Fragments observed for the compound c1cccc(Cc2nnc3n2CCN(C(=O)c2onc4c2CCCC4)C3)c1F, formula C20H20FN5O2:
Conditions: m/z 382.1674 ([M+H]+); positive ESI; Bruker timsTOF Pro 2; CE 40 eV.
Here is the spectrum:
Peak: 109.0455 / 49 C7H6F+; Peak: 150.0557 / 54 C8H8NO2+; Peak: 165.1031 / 49; Peak: 190.0783 / 100 C10H9FN3+; Peak: 205.1014 / 50; Peak: 231.1049 / 74 C12H12FN4+; Peak: 233.1203 / 48 C12H14FN4+; Peak: 382.1680 / 73 C20H21FN5O2+
